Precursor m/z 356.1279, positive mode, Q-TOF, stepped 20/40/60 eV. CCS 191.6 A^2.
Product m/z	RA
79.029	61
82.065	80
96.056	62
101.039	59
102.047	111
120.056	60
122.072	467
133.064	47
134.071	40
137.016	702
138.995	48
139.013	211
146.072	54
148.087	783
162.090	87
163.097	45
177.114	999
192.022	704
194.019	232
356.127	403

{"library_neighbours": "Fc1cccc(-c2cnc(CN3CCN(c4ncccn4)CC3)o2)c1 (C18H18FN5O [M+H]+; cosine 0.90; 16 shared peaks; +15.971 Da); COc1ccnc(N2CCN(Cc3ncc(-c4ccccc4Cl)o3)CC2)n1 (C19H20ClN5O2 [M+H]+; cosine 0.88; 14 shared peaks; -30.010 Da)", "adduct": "[M+H]+", "formula": "C18H18ClN5O", "fragments": "192.022 C10H7ClNO+, 177.114 C9H13N4+, 148.087 C8H10N3+", "smiles": "Clc1ccc(-c2cnc(CN3CCN(c4ncccn4)CC3)o2)cc1"}
